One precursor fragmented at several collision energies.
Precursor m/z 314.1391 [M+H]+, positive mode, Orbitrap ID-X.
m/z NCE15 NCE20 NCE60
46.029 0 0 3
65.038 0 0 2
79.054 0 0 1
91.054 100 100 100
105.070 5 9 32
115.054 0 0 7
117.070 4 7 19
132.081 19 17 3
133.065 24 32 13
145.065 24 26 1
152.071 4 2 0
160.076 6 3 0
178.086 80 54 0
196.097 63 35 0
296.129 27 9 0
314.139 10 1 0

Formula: C18H19NO4
Class: Phenylpropanoids and polyketides > Phenylpropanoic acids
Smiles: O=C(O)C(Cc1ccccc1)CN(O)C(=O)Cc1ccccc1
Name: CPA inhibitor
